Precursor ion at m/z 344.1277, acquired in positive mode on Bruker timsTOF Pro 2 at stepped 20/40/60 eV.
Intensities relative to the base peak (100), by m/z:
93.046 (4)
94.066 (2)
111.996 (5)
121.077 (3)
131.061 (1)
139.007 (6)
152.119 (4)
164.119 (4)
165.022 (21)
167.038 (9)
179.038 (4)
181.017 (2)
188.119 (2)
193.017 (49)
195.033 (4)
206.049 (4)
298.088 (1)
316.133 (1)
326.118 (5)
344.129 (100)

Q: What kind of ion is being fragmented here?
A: [M+H]+
Q: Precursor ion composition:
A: C17H19ClN5O+
Q: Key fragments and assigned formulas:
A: 193.017 C9H6ClN2O+; 167.038 C8H8ClN2+; 165.022 C8H6ClN2+
Q: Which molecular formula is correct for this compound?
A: C17H18ClN5O
Q: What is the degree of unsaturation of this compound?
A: 11
Q: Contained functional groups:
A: tertiary amine; pyridine; piperidine; pyrazole; pyrimidine; aryl chloride
Q: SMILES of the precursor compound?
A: c1cc(Cl)cn2c(=O)cc(CN3CCC(c4cn[nH]c4)CC3)nc12
